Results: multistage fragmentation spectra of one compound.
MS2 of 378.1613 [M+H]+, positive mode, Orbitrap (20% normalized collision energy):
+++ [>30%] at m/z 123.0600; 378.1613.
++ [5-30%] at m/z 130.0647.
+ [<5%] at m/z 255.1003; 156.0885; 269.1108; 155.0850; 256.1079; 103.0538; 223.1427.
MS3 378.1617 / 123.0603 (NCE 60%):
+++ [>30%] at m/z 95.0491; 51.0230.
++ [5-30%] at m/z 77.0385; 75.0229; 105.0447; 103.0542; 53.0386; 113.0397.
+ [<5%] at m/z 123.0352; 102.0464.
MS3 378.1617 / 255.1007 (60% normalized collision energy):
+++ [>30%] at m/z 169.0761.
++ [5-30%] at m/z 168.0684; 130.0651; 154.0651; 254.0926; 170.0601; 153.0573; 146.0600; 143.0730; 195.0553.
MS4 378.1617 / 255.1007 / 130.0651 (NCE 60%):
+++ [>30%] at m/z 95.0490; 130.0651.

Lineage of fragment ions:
C22H21FN3O2+, minus C14H13N3O2 gives C8H8F+
C22H21FN3O2+, minus C8H8F gives C14H13N3O2+, minus C5H5N2O2 gives C9H8N+
Formula	C22H20FN3O2
Class	Organic acids and derivatives > Carboxylic acids and derivatives > Amino acids, peptides, and analogues
Smiles	Cc1[nH]c2ccccc2c1C1=C(NCCc2ccc(F)cc2)C(=O)N(C)C1=O
Name	IM-12
